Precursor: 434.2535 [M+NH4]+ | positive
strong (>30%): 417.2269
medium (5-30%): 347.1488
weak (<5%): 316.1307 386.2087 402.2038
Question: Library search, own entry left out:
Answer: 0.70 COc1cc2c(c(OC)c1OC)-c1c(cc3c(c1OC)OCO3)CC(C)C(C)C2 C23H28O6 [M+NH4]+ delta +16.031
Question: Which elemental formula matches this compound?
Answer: C24H32O6
Question: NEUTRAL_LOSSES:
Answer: H3N (ammonia from the adduct) to 417.2269
Question: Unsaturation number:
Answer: 9
Question: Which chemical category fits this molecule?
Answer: Phenylpropanoids and polyketides > Tannins > Hydrolyzable tannins
Question: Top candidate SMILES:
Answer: c12c(cc(OC)c(OC)c1OC)CC(C)C(C)Cc1cc(OC)c(OC)c(OC)c1-2
Question: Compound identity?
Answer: schisandrin A
Question: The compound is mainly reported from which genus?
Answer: Schisandra
Question: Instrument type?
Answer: Orbitrap ID-X
Question: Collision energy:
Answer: NCE 20%
